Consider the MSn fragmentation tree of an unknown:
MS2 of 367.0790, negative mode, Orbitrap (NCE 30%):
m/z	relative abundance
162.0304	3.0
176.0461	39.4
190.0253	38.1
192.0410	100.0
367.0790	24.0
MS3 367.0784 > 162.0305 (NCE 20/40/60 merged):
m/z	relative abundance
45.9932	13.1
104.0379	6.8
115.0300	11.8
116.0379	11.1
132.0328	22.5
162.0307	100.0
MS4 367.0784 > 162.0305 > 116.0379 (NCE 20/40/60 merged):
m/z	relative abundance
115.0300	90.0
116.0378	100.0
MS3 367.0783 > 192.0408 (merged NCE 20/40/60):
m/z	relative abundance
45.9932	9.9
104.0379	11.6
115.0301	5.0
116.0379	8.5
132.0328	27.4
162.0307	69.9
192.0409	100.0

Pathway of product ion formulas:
C16H11N6O5- -(C9H7N3O3)-> C7H4N3O2- -(NO2)-> C7H4N2-
C16H11N6O5- -(C8H5N3O2)-> C8H6N3O3-
adduct: [M-H]-
formula: C16H12N6O5
smiles: O=[N+]([O-])c1ccc2nc(COCc3nc4ccc([N+](=O)[O-])cc4[nH]3)[nH]c2c1
